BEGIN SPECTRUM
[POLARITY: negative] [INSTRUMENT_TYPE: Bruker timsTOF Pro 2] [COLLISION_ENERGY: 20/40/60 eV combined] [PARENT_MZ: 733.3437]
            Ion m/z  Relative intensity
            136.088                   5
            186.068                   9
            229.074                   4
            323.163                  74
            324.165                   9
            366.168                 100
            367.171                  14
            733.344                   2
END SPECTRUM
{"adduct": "[2M-H]-", "formula": "C18H21N7O2", "rdbe": "12", "smiles": "Cc1nnc(C(NC(=O)c2cc(C(N)=O)n(-c3ccccc3)n2)C(C)C)[nH]1"}
